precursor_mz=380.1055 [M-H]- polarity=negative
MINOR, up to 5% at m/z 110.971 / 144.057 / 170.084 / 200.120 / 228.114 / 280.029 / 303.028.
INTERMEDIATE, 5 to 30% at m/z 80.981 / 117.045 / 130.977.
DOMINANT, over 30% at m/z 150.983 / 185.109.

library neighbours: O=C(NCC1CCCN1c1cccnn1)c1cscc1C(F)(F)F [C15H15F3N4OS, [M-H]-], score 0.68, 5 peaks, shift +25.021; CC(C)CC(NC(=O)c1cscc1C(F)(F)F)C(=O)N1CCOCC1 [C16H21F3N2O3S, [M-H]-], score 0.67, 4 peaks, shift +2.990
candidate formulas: C21H20NO4P (-0.6 ppm), C18H18F3N3OS (+1.3 ppm), C10H26Cl2N5O4P (+7.4 ppm), C10H20ClN9O3S (+7.7 ppm), C12H23F3NO7P (-9.6 ppm); 133 CHNOPSFCl formulas within 10 ppm
formula: C18H18F3N3OS
fragments: 185.109 C12H13N2-, 150.983 C5H2F3S-, 130.977 C5HF2S-, 117.045 C7H5N2-, 80.981 C4HS-
name: N-[1-(1H-1,3-benzodiazol-2-yl)-2-methylbutyl]-4-(trifluoromethyl)thiophene-3-carboxamide
smiles: CCC(C)C(NC(=O)c1cscc1C(F)(F)F)c1nc2ccccc2[nH]1
instrument: Bruker timsTOF Pro 2
collision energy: 40 eV
ccs: 188.4
